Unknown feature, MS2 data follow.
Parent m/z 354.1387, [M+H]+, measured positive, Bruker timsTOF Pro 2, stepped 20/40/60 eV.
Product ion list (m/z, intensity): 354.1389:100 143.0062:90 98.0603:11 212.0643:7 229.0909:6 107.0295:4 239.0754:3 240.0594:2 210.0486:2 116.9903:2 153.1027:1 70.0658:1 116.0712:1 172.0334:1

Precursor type [M+H]+; M(neutral) = 354.1387 - 1.0073 = 353.1314 Da.
Accurate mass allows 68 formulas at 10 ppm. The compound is C17H21ClFN3O2 (+2.2 ppm, 8 rings plus double bonds).
My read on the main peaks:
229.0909 C11H15ClFN2+, loss of C6H7NO2
212.0643 C11H12ClFN+, loss of C6H10N2O2
143.0062 C7H5ClF+, loss of C10H17N3O2
107.0295 C7H4F+, loss of C10H18ClN3O2
98.0603 C5H8NO+, loss of C12H14ClFN2O
Putative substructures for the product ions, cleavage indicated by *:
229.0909 *NC1CCN(Cc2cc(F)ccc2Cl)C1
212.0643 *C1CCN(Cc2cc(F)ccc2Cl)C1
143.0062 *Cc1cc(F)ccc1Cl
107.0295 *Cc1cc(F)ccc1*
Thus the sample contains (2R)-N-[(3S)-1-[(2-chloro-5-fluorophenyl)methyl]pyrrolidin-3-yl]-6-oxopiperidine-2-carboxamide (C17H21ClFN3O2), drawn as O=C1CCCC(C(=O)NC2CCN(Cc3cc(F)ccc3Cl)C2)N1.
